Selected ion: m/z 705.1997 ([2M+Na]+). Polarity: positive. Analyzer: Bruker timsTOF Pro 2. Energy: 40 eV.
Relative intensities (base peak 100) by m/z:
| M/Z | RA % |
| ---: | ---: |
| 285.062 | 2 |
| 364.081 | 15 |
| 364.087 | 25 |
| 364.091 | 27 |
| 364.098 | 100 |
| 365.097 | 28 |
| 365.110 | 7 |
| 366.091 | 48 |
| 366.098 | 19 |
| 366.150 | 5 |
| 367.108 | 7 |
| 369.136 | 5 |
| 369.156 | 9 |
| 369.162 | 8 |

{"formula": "C17H16ClN5O", "precursor_ion": "C34H32Cl2N10NaO2+"}
